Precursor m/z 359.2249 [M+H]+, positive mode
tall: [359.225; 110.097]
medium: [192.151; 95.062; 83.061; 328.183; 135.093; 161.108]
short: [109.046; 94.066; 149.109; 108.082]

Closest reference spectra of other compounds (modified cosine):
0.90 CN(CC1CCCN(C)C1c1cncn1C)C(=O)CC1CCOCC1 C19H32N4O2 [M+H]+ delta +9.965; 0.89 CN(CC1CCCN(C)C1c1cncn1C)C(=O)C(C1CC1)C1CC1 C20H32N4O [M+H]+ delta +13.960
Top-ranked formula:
C20H27FN4O
Precursor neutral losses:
CH5N (methylamine) to 328.183
Can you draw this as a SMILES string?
CN(CC1CCCN(C)C1c1cncn1C)C(=O)Cc1cccc(F)c1
Instrument:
Bruker timsTOF Pro 2
Which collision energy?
stepped 20/40/60 eV
CCS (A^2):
182.0
